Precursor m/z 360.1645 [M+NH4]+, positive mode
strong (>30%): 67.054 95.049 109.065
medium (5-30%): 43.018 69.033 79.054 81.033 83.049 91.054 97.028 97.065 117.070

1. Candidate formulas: C11H23ClN4O6 (+0.2 ppm), C10H23FN6O2S2 (-0.4 ppm), C16H22O8 (-2.3 ppm), C13H22N6OS2 (+3.0 ppm); 36 CHNOPSFCl formulas within 5 ppm
2. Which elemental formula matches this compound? C16H22O8
3. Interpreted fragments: 109.065 C7H9O+, 97.065 C6H9O+, 95.049 C6H7O+, 91.054 C7H7+, 81.033 C5H5O+, 79.054 C6H7+, 67.054 C5H7+, 43.018 C2H3O+
4. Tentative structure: CC(=O)OC(C)C(C=CC(O)C(O)C1CC=CC(=O)O1)OC(C)=O
5. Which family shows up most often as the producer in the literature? Lamiaceae
6. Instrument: Orbitrap ID-X
7. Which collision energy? 60% (normalized)
